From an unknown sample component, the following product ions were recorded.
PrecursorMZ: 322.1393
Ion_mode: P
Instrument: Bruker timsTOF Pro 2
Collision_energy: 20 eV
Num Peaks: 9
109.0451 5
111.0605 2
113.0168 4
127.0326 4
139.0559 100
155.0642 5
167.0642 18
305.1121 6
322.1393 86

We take [M+H]+, so the intact neutral weighs 322.1393 - 1.0073 = 321.1320 Da.
Of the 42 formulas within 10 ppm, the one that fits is C16H20FN3OS (+2.8 ppm, RDBE 8).
Which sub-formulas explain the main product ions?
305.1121 C16H18FN2OS+, loss of ammonia (H3N)
167.0642 C8H11N2S+, loss of C8H10FNO
155.0642 C7H11N2S+, loss of C9H10FNO
139.0559 C8H8FO+, loss of C8H13N3S
127.0326 C5H7N2S+, loss of C11H14FNO
113.0168 C4H5N2S+, loss of C12H16FNO
109.0451 C7H6F+, loss of C9H15N3OS; fluorobenzyl
Substructures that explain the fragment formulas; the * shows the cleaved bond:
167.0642 *C1CCN(c2nccs2)CC1
155.0642 *CCN(CC*)c1nccs1
139.0559 *Cc1cc(F)ccc1OC
109.0451 *Cc1cc(F)ccc1*
Our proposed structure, COc1ccc(F)cc1CNC1CCN(c2nccs2)CC1, matches the formula C16H20FN3OS.
